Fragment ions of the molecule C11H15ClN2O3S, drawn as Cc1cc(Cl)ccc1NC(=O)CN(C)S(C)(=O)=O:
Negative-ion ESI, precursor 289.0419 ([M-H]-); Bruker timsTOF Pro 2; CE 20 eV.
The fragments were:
78.9865 [7] = CH3O2S-, 140.0278 [3] = C7H7ClN-, 148.0076 [12] = C4H6NO3S-, 211.0645 [100] = C10H12ClN2O-, 289.0424 [13] = C11H14ClN2O3S-
